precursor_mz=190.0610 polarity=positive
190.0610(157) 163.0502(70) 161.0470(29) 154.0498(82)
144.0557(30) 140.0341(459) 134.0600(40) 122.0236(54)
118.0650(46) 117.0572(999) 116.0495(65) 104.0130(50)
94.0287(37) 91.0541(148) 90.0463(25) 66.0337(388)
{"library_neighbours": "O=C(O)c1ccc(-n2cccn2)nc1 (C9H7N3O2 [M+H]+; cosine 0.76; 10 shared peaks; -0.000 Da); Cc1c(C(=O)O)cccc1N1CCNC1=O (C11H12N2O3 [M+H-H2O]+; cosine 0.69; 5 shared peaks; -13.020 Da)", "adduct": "[M+H]+", "formula": "C9H7N3O2", "instrument": "Orbitrap ID-X", "collision_energy": "NCE 45%"}
